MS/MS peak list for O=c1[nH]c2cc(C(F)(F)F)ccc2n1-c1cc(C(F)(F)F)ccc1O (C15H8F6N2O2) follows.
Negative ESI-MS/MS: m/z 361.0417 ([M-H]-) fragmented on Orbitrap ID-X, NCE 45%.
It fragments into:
mass/charge | RelativeIntensity
--- | ---
341.034 | 100
361.040 | 55
318.034 | 51
298.028 | 27
41.998 | 21
297.044 | 14
321.028 | 11
301.021 | 6
293.034 | 5
